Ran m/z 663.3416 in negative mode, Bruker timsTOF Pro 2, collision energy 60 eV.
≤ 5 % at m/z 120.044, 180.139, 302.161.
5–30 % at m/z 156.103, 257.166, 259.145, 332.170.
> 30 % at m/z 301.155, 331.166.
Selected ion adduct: [2M-H]-. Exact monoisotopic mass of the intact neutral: 332.1736. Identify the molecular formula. C18H24N2O4. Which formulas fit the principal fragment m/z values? 331.166 C18H23N2O4-; 301.155 C17H21N2O3-; 259.145 C15H19N2O2-. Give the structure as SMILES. O=C(O)CCC1CCN(C(=O)C2CCOC2c2ccncc2)CC1.
